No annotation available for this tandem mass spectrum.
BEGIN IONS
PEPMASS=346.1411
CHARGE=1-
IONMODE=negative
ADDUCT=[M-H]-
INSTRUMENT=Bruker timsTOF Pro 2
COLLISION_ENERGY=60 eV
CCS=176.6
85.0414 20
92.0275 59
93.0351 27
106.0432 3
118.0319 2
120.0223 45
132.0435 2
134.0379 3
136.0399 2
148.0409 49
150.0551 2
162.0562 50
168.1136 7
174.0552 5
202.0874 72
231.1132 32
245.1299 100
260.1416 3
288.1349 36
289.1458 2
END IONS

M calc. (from [M-H]-): 346.1411 + 1.0073 = 347.1484 Da
Accurate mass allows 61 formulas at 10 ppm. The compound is C17H21N3O5 (+0.7 ppm, 9 rings plus double bonds).
Fragment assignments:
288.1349 C15H18N3O3-, loss of C2H2O2
245.1299 C14H17N2O2-, loss of C3H3NO3
202.0874 C12H12NO2-, loss of C5H8N2O3
162.0562 C9H8NO2-, loss of C8H12N2O3
148.0409 C8H6NO2-, loss of C9H14N2O3
Taken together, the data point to c1cc(C(=O)N2CCCC(N3CCNC3=O)C2)ccc1OCC(=O)O (C17H21N3O5).
WARNING: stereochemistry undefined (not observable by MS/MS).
